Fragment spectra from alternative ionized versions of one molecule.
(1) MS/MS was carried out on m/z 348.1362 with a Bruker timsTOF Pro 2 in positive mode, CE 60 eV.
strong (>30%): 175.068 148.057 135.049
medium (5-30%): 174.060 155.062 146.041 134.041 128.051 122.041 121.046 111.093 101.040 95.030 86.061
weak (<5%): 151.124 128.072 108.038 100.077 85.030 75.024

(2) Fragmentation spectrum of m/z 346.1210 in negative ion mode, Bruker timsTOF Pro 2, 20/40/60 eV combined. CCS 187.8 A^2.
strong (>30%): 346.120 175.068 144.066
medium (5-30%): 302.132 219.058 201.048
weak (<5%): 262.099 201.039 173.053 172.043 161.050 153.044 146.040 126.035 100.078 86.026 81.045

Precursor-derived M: 347.1289 from 348.1362 as [M+H]+, 347.1283 from 346.1210 as [M-H]-.
Q: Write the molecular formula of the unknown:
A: C17H18FN3O4
Q: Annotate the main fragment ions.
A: from the [M-H]- precursor, 302.132 C16H17FN3O2-; 201.048 C11H6FN2O-; 175.068 C10H8FN2-; 144.066 C6H10NO3-; 126.035 C9H4N-
Q: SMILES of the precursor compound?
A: OC(=O)CC1CN(C(=O)Cc2ccn(-c3ccc(F)cc3)n2)CCO1
Q: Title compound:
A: 2-(4-{2-[1-(4-fluorophenyl)-1H-pyrazol-3-yl]acetyl}morpholin-2-yl)acetic acid
